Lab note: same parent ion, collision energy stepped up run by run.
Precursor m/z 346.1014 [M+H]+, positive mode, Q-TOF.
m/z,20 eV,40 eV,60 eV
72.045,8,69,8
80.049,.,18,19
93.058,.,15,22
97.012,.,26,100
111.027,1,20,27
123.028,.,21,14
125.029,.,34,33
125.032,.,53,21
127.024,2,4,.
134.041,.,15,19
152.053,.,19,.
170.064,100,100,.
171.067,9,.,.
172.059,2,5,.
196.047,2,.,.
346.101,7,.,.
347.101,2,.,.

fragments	170.064 C8H12NOS+, 152.053 C8H10NS+, 134.041 C8H5FN+, 125.029 C6H7NS+, 80.049 C5H6N+, 72.045 C3H6NO+
formula	C17H16FN3O2S
smiles	N#Cc1ccc(F)c(CNC(=O)N2CCOC(c3ccsc3)C2)c1
